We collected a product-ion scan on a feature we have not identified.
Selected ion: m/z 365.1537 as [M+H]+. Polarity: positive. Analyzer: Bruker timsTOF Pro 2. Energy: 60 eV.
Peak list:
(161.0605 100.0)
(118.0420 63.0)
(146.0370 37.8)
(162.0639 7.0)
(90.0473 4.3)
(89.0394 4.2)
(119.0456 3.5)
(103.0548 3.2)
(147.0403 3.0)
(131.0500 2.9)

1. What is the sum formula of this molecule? C18H24N2O4S
2. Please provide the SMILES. COc1ccc2oc(CN3CCCN(S(=O)(=O)C4CC4)CC3)cc2c1
